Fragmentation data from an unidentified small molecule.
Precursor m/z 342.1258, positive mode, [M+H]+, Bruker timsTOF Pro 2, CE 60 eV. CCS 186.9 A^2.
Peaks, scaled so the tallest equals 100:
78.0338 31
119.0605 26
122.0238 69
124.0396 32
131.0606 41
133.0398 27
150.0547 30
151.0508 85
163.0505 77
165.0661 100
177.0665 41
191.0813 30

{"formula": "C18H16FN3O3", "smiles": "N#Cc1ccc(OC2CCN(c3ccc(C(=O)O)cn3)CC2)c(F)c1"}
